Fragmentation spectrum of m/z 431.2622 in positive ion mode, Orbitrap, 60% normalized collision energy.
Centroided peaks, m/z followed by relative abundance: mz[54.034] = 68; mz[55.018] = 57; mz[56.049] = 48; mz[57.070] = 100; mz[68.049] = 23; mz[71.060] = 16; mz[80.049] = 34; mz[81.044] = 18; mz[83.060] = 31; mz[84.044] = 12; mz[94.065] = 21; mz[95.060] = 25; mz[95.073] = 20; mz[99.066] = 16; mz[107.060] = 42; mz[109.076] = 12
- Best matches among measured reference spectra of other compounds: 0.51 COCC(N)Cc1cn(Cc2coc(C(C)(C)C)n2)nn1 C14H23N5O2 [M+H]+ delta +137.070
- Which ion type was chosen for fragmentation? [M+H]+
- neutral_monoisotopic_mass: 430.2553
- Which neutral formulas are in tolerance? C19H38N6OS2 (+0.2 ppm), C15H35FN6O7 (-0.5 ppm), C19H30N10O2 (-0.9 ppm), C18H34N6O6 (+2.2 ppm), C17H35N8O3P (-4.8 ppm); 40 CHNOPSFCl formulas within 5 ppm
- Write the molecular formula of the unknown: C19H30N10O2
- Label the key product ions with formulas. 109.076 C6H9N2+, 107.060 C6H7N2+, 95.060 C5H7N2+, 81.044 C4H5N2+, 57.070 C4H9+
- Can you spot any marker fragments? 57.070 = butyl cation
- Compound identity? BTTAA
- Structural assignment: CC(C)(C)n1cc(CN(Cc2cn(CC(=O)O)nn2)Cc2cn(C(C)(C)C)nn2)nn1
